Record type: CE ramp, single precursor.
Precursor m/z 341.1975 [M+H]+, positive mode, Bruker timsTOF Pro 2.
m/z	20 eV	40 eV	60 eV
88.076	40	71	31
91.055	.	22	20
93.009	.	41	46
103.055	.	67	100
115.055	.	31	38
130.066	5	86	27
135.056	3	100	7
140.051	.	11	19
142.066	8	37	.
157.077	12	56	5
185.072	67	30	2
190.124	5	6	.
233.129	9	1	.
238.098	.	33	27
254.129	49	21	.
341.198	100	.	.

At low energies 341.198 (C19H25N4O2+) dominates the spectrum; 103.055 (C8H7+) does so at high energies.
Question: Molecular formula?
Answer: C19H24N4O2
Question: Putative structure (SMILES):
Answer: CC(C)c1nc(C#N)c(NCC(c2ccccc2)N2CCOCC2)o1
